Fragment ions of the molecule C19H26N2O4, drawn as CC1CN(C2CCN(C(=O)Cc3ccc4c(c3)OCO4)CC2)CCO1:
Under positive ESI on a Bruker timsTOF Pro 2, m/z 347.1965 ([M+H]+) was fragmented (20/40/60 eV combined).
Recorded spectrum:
# Small
77.039 102.091 105.034 114.092 185.165 204.065 246.113
# Medium
176.071
# Large
84.081 135.045 347.197
CCS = 172.7
